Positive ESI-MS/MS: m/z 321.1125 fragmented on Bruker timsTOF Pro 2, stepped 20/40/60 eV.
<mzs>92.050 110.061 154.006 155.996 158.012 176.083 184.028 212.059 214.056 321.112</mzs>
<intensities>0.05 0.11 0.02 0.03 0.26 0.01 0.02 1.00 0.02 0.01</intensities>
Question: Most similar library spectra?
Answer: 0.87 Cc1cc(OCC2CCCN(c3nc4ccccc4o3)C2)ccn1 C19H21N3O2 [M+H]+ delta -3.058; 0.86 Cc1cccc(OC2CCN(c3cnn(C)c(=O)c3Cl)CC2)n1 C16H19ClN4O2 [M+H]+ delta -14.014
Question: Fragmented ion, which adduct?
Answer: [M+H]+
Question: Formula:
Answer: C15H17ClN4O2
Question: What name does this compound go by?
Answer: 4-chloro-5-{4-[(6-methylpyridin-2-yl)oxy]piperidin-1-yl}-2,3-dihydropyridazin-3-one
Question: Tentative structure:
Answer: Cc1cccc(OC2CCN(c3cn[nH]c(=O)c3Cl)CC2)n1
